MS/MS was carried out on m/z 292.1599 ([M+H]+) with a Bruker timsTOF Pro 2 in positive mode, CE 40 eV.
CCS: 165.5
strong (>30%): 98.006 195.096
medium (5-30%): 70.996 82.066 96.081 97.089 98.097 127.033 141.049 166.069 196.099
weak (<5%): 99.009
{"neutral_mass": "291.1518", "precursor_ion": "C14H22N5S+", "fragments": "195.096 C10H15N2S+; 166.069 C9H12NS+; 141.049 C6H9N2S+; 98.097 C6H12N+; 98.006 C4H4NS+; 97.089 C6H11N+; 96.081 C6H10N+; 82.066 C5H8N+", "formula": "C14H21N5S", "rdbe": "7", "groups": "tertiary amine; piperidine; thiazole", "smiles": "Cc1nc(C)n(CC2CCCCN2Cc2cscn2)n1"}
